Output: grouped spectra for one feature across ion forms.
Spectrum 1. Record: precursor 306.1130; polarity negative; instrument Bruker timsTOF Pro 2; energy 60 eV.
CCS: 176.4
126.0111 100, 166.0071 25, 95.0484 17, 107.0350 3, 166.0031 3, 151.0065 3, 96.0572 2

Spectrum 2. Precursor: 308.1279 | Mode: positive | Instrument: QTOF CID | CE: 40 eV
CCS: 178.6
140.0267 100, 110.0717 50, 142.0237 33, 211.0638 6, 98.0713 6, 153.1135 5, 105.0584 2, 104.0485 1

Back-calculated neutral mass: 307.1203 from 306.1130 as [M-H]-; 307.1206 from 308.1279 as [M+H]+.
Determine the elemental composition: C14H18ClN5O
Major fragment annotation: from the [M-H]- precursor, 166.0071 C8H5ClNO-; 126.0111 C6H5ClN-
2D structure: Cc1nnc(CN(C)CC(=O)Nc2ccc(Cl)cc2)n1C
